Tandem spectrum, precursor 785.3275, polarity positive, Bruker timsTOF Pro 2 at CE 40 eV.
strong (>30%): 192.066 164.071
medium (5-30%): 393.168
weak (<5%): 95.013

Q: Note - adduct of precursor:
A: [2M+H]+
Q: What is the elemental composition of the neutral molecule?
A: C20H20N6O3
Q: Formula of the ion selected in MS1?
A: C40H41N12O6+
Q: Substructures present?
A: amide; benzene ring; pyrrolidine; furan
Q: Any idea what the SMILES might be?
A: O=C(Nc1cccc(-c2nnnn2C2CC2)c1)C1CCCN1C(=O)c1ccco1
